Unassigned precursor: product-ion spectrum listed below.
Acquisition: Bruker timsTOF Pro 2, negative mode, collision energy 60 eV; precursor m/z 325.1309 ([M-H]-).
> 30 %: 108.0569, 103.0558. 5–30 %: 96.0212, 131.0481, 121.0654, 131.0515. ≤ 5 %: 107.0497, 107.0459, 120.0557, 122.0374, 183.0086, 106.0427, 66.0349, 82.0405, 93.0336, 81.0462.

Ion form [M-H]-; neutral M computed as 325.1309 + 1.0073 = 326.1382.
Q: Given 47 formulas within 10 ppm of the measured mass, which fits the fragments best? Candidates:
C17H18N4O3 +0.9 ppm, 100%
C10H18N10OS -1.2 ppm, 98%
C11H19N8O2P +4.0 ppm, 100%
C10H15FN10O2 +5.6 ppm, 100%
Rather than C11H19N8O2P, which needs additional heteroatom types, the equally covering C17H18N4O3 is selected (+0.9 ppm, RDBE 11).
Annotated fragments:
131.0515 C9H7O-, loss of C8H10N4O2
122.0374 C5H4N3O-, loss of C12H13NO2
120.0557 C6H6N3-, loss of C11H11NO3
108.0569 C5H6N3-, loss of C12H11NO3
103.0558 C8H7-, loss of C9H10N4O3
96.0212 C3H2N3O-, loss of C14H15NO2
Q: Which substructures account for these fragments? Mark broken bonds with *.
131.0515 *c1oc2ccccc2c1C
122.0374 *CCOC(*)c1ncn[nH]1
96.0212 *OC(*)c1ncn[nH]1
Name: rac-3-methyl-N-{[(2R,3R)-2-(1H-1,2,4-triazol-5-yl)oxolan-3-yl]methyl}-1-benzofuran-2-carboxamide; Formula: C17H18N4O3; SMILES: Cc1c(C(=O)NCC2CCOC2c2ncn[nH]2)oc2ccccc12
